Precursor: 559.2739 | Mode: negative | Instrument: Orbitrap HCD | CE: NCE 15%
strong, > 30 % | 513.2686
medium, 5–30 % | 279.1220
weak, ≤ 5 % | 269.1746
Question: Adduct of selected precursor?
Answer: [M+HCOO]-
Question: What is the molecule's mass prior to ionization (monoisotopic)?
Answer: 514.2778
Question: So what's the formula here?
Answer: C26H42O10
Question: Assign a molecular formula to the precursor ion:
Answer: C27H43O12-
Question: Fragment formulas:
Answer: 513.2686 C26H41O10-, 279.1220 C15H19O5-, 269.1746 C15H25O4-
Question: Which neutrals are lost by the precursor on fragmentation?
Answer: CH2O2 (formic acid from the adduct) to 513.2686
Question: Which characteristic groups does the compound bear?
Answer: carboxylic acid, alcohol, glycoside, epoxide
Question: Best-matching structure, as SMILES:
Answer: CC1(CCOC2OC(CO)C(O)C(O)C2O)CCC23OC2(C1)C(O)CC1C(C)(C(=O)O)CCCC13C
